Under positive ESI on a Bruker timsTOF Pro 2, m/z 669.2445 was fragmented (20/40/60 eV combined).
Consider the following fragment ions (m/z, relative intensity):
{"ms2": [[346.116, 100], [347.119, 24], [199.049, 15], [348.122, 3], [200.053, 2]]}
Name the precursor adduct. [2M+Na]+. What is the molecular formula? C18H17N3O3. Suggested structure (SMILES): Cc1ccc2[nH]nc(C(=O)NC(Cc3ccccc3)C(=O)O)c2c1. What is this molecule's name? (2S)-2-[(5-methyl-1H-indazol-3-yl)formamido]-3-phenylpropanoic acid.
